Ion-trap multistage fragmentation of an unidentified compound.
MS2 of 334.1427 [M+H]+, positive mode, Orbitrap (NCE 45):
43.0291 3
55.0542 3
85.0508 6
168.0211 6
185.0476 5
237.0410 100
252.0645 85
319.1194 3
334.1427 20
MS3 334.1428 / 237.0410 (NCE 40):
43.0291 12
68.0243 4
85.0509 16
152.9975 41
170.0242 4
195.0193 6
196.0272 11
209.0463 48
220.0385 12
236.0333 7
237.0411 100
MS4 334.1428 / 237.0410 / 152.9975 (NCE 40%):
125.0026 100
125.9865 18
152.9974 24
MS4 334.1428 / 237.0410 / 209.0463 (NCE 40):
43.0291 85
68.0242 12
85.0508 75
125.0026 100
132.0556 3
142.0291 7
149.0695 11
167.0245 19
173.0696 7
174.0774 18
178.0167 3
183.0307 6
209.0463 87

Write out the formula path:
C16H21ClN5O+, minus C7H13 gives C9H8ClN5O+, minus CO gives C8H8ClN5+
- Which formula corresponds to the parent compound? C16H20ClN5O
- What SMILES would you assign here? COc1ccc(Cl)cc1-c1nc(N)nc(NC2CCCCC2)n1
